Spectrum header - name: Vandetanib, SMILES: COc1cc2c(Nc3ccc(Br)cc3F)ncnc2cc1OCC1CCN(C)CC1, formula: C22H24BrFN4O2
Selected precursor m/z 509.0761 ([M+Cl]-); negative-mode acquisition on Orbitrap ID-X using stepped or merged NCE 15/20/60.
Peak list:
INTENSE [30-100%]: m/z 325.9570 [C14H5BrN3O2-] 473.0976 [C22H23BrFN4O2-]
MODERATE [5-30%]: m/z 304.9111 453.0915 [C22H22BrN4O2-]
